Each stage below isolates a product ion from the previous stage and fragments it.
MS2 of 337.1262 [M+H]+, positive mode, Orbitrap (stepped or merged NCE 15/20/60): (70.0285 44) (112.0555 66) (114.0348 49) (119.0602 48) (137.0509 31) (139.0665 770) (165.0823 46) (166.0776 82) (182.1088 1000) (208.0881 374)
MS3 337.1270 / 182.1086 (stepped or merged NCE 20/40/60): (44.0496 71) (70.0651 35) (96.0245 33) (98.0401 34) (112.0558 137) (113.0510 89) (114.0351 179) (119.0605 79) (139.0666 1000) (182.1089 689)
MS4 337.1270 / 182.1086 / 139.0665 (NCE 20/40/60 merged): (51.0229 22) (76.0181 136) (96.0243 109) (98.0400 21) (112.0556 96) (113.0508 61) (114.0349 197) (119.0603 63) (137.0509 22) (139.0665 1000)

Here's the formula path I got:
C16H16F3N4O+, minus C7H3F2NO gives C9H13FN3+, minus C2H5N gives C7H8FN2+
State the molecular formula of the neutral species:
C16H15F3N4O
Proposed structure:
O=C(Nc1cc(F)cc(F)c1)N1CCN(c2ncccc2F)CC1
